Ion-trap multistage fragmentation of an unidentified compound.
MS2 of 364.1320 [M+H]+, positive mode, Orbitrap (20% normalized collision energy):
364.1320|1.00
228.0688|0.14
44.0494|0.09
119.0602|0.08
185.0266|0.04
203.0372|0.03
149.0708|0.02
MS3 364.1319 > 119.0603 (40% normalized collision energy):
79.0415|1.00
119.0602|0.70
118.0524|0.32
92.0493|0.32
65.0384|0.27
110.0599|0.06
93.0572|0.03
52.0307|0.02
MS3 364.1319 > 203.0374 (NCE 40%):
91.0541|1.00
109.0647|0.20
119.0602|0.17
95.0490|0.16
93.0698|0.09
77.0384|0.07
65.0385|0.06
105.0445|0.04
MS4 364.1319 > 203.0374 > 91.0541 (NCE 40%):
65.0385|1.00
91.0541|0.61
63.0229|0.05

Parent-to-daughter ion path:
C17H22N3O4S+ -(C10H15NO4S)-> C7H7N2+
What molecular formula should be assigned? C17H21N3O4S. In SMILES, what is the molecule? n1ccc(CNC(=O)CN(C)S(=O)(=O)c2cc(C)ccc2OC)cc1.
